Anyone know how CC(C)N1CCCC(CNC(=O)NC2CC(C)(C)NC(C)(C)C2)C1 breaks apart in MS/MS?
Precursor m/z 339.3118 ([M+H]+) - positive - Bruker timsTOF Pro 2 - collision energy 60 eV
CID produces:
high, over 30%: m/z 96.0809; 98.0966; 141.1030; 183.1497
mid, 5 to 30%: m/z 79.0543; 81.0698; 82.0654; 84.0444; 84.0804; 86.0966; 92.0496; 110.0607; 123.1167; 140.1443
low, up to 5%: m/z 70.0651; 95.0857
